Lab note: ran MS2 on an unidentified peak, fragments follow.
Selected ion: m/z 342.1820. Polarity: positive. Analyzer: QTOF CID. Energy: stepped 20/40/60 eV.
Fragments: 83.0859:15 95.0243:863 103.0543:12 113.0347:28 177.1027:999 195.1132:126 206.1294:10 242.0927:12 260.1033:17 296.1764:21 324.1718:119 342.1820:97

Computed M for [M+H]+: 342.1820 - 1.0073 = 341.1747
Formula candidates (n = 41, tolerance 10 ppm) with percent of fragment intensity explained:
C16H24FN3O4 -1.1 ppm, 98%
C19H23N3O3 +2.3 ppm, 100%
C13H24N7O2P +5.3 ppm, 92%
C12H20FN9O2 +6.8 ppm, 93%
C16H27N3O3S -7.6 ppm, 92%
Most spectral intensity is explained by C19H23N3O3; it sits at +2.3 ppm with RDBE 10.
Working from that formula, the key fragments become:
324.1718 C19H22N3O2+, loss of water (H2O)
177.1027 C10H13N2O+, loss of C9H11NO2
95.0243 C4H3N2O+, loss of C15H21NO2
Give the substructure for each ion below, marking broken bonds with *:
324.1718 *C(=O)C(CNC(=O)c1cnn(C2CCCCC2)c1)c1ccccc1
177.1027 *C(=O)c1cnn(C2CCCCC2)c1
95.0243 *C(=O)c1cnn(*)c1
The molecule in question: 3-[(1-cyclohexyl-1H-pyrazol-4-yl)formamido]-2-phenylpropanoic acid (C19H23N3O3), SMILES O=C(NCC(C(=O)O)c1ccccc1)c1cnn(C2CCCCC2)c1.
